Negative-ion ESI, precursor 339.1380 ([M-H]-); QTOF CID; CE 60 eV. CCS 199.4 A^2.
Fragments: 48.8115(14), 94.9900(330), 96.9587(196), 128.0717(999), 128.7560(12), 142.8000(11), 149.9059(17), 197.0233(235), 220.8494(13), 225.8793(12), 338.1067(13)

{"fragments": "128.0717 C6H10NO2-, 96.9587 HO4S-", "formula": "C16H24N2O4S", "rdbe": "6", "groups": "carboxylic acid; sulfonamide; benzene ring; piperidine", "smiles": "Cc1cccc(C)c1CCNS(=O)(=O)N1CCC(C(=O)O)CC1"}
